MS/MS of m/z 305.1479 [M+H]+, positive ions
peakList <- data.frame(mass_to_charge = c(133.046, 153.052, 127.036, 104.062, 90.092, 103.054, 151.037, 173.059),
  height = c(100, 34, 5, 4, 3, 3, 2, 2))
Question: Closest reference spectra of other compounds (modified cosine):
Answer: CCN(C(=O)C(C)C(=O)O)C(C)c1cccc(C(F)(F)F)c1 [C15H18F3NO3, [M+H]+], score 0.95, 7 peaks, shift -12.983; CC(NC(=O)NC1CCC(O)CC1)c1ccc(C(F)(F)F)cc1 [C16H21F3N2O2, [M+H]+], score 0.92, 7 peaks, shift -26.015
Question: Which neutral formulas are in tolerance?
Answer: C9H17FN8O3 (-0.5 ppm), C17H21FN2S (-1.1 ppm), C14H19F3N2O2 (+2.5 ppm); 30 CHNOPSFCl formulas within 10 ppm
Question: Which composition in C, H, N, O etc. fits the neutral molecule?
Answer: C14H19F3N2O2
Question: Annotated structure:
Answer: C(=O)(NC(CC)CO)NC(C)c1ccc(C(F)(F)F)cc1
Question: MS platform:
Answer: Bruker timsTOF Pro 2
Question: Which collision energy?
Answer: 60 eV
Question: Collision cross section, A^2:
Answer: 166.7
